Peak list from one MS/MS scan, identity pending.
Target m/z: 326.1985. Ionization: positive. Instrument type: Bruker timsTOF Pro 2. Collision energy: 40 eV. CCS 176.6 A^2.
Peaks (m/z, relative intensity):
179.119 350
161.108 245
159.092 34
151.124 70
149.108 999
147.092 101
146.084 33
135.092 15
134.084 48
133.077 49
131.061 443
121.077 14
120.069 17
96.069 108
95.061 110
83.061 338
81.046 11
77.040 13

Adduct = [M+H]+
Precursor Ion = C18H24N5O+
Formula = C18H23N5O
Rdbe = 10
Groups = secondary amine, benzene ring, imidazole, pyrazole
Smiles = Cn1ccnc1C(NCc1ccc2cn[nH]c2c1)C1CCOCC1
Name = [(1H-indazol-6-yl)methyl][(1-methyl-1H-imidazol-2-yl)(oxan-4-yl)methyl]amine
